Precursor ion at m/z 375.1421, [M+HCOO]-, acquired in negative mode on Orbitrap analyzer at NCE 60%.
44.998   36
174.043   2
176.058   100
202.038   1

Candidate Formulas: C15H18N6O3 (-0.4 ppm), C12H22ClF3N4O (+1.4 ppm), C13H28FO4PS (+2.7 ppm), C8H24ClN8O2P (-2.8 ppm); 28 CHNOPSFCl formulas within 5 ppm
Formula: C15H18N6O3
Precursor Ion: C16H19N6O5-
Groups: lactam, methoxy, urea, benzene ring
Smiles: COc1cc2c(cc1NC(=O)NCc1cnn(C)n1)NC(=O)CC2
